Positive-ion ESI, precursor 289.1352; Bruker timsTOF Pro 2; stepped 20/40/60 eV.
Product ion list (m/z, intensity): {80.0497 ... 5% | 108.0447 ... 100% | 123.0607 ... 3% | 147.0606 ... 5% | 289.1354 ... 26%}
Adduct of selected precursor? [M+H]+. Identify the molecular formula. C16H17FN2O2. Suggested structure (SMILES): Cc1[nH]ccc1C(=O)N1CC(O)CC1c1ccc(F)cc1.
